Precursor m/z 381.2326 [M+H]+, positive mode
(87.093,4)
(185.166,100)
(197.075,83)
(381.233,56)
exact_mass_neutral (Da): 380.2246
Which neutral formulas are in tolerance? C19H32N4O2S (+1.9 ppm), C26H33Cl (-4.6 ppm), C15H32N4O7 (-4.7 ppm); 39 CHNOPSFCl formulas within 10 ppm
What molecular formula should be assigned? C19H32N4O2S
Formula, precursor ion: C19H33N4O2S+
Fragmentation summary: 197.075 C9H13N2OS+; 185.166 C10H21N2O+; 87.093 C4H11N2+
Top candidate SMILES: CCc1nc(CCNC(=O)N2CCN(C)C3(CCOCC3)CC2)sc1C
Instrument: Bruker timsTOF Pro 2
CE: 20 eV
Collision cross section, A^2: 193.9
